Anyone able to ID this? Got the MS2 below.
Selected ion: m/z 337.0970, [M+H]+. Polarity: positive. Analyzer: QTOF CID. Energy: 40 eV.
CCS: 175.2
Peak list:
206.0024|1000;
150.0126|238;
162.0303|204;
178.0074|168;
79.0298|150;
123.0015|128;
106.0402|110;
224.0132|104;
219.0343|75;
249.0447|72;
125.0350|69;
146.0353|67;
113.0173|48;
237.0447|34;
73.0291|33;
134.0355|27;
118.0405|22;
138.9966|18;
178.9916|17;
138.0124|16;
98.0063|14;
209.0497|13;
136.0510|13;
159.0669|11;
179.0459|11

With [M+H]+ as the ion type, we get M = 337.0970 - 1.0073 = 336.0897.
At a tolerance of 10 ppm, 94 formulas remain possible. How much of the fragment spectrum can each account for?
C13H14FN6O2P -0.8 ppm, 99%
C14H16N4O4S +1.5 ppm, 100%
C12H18FN2O6P +3.2 ppm, 99%
C12H21N2O5PS -3.4 ppm, 99%
Assigned: C14H16N4O4S; ppm error +1.5; rings + double bonds 9.
Given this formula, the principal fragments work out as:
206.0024 C8H4N3O2S+, loss of C6H13NO2
178.0074 C7H4N3OS+, loss of C7H13NO3
150.0126 C6H4N3S+, loss of C8H13NO4
123.0015 C5H3N2S+, loss of C9H14N2O4
79.0298 C4H3N2+, loss of C10H14N2O4S
Substructure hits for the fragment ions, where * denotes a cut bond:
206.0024 *C(=O)c1coc(Sc2ncccn2)n1
178.0074 *c1coc(Sc2ncccn2)n1
79.0298 *c1ncccn1
Result: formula C14H16N4O4S, SMILES CCOC(=O)CCN(C)C(=O)c1coc(Sc2ncccn2)n1
